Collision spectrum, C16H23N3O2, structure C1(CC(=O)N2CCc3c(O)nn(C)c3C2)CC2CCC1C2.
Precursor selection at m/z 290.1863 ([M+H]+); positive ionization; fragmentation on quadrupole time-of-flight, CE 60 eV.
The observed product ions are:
**strong** 67.055 [C5H7+] 95.086 [C7H11+] 96.045 [C5H6NO+] 125.071 [C6H9N2O+] 137.072 [C7H9N2O+]
**medium** 68.050 [C4H6N+] 79.054 [C6H7+] 80.050 [C5H6N+] 81.070 [C6H9+] 82.065 [C5H8N+] 93.070 [C7H9+] 95.061 [C5H7N2+] 97.053 [C5H7NO+] 109.077 [C6H9N2+] 109.102 [C8H13+] 110.060 [C6H8NO+] 111.056 [C5H7N2O+] 138.067 [C6H8N3O+] 152.082 [C7H10N3O+]
